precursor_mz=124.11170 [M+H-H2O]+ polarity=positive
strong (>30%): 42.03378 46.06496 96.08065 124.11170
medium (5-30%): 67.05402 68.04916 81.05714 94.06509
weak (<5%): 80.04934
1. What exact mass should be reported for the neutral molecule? 141.1154
2. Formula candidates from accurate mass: C8H15NO (-2.7 ppm)
3. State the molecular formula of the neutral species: C8H15NO
4. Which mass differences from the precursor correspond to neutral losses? C2H4 (ethylene) to 96.08065
5. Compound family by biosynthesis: Alkaloids / Ornithine alkaloids
6. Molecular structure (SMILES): CN1C2CCC1CC(O)C2
7. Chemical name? Tropine
8. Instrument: Orbitrap ID-X, MSn scans merged into one pseudo-MS2
9. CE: merged NCE 20/40/45/60
